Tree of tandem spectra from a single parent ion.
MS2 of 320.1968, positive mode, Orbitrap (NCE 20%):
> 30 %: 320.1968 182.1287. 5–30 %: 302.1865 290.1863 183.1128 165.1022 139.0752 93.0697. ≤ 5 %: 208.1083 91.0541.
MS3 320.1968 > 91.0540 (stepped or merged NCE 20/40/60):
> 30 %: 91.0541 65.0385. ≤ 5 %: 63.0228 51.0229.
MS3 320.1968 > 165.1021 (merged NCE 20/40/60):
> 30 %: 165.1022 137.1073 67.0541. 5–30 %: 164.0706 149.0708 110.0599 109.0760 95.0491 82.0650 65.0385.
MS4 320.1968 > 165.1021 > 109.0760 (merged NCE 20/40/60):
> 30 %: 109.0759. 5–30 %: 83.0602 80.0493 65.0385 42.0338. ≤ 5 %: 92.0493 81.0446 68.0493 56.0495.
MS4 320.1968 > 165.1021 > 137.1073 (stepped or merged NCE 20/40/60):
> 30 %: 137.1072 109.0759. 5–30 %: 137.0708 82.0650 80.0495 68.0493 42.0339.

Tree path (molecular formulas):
C17H26N3O3+ -(C10H19N3O3)-> C7H7+
C17H26N3O3+ -(C8H13NO2)-> C9H13N2O+ -(C3H4O)-> C6H9N2+
C17H26N3O3+ -(C8H13NO2)-> C9H13N2O+ -(CO)-> C8H13N2+
- Which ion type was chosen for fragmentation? [M+H]+
- Write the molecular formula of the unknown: C17H25N3O3
- Please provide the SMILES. CCc1n[nH]c(=O)c(CNC(=O)C2CC23CCOCC3)c1CC
